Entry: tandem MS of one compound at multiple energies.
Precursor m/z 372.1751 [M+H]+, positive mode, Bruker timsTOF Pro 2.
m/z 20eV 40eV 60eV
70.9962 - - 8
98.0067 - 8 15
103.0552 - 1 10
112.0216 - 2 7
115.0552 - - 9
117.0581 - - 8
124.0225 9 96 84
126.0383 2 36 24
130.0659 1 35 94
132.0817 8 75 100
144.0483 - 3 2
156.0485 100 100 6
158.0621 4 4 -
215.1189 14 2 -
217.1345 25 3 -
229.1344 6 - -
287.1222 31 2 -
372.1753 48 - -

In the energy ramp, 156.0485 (C7H10NOS+) starts as the base peak and 132.0817 (C9H10N+) ends as it.
{"fragments": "287.1222 C16H19N2OS+; 217.1345 C13H17N2O+; 215.1189 C13H15N2O+; 156.0485 C7H10NOS+; 132.0817 C9H10N+; 130.0659 C9H8N+; 126.0383 C6H8NS+; 124.0225 C6H6NS+", "formula": "C20H25N3O2S", "smiles": "COCCc1ncc(CN2Cc3ccccc3CC2C(=O)NC2CC2)s1"}
